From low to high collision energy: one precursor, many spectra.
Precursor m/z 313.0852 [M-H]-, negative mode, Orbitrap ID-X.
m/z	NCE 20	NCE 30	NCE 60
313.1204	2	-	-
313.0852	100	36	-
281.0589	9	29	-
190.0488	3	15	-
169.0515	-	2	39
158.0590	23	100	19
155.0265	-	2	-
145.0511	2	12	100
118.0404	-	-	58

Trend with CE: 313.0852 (C16H14ClN4O-) dominant early, 145.0511 (C7H5N4-) dominant late.
{"fragments": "281.0589 C15H10ClN4-, 169.0515 C9H5N4-, 158.0590 C8H6N4-, 145.0511 C7H5N4-", "formula": "C16H15ClN4O", "smiles": "COC(CNc1ncnc2ncccc12)c1ccccc1Cl"}
